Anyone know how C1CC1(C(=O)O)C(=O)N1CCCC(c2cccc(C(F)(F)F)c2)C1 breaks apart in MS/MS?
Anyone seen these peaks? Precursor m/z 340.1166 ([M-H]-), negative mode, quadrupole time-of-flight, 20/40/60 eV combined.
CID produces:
Mass, Intensity (%)
199.074, 100
296.127, 83
159.048, 69
139.056, 22
340.118, 19
84.046, 13
124.077, 12
179.067, 5
Collision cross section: 178.1
